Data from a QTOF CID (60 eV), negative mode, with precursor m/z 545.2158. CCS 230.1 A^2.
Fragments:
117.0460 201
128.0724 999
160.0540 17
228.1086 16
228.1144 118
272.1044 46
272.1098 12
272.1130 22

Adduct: [2M-H]-
Neutral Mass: 273.1113
Formula: C14H15N3O3
Precursor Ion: C28H29N6O6-
Fragments: 228.1144 C13H14N3O-; 128.0724 C6H10NO2-; 117.0460 C7H5N2-
Smiles: O=C(O)C1CCCN(C(=O)c2c[nH]c3ncccc23)C1
